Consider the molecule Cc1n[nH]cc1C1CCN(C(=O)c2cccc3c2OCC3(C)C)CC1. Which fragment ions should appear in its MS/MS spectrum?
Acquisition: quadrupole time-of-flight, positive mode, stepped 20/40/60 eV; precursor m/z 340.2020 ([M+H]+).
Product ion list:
M/Z;int;label
175.077;1.00;C11H11O2+
340.204;0.94;C20H26N3O2+
133.029;0.37;C8H5O2+
105.034;0.07;C7H5O+
147.045;0.03;C9H7O2+
91.055;0.03;C7H7+
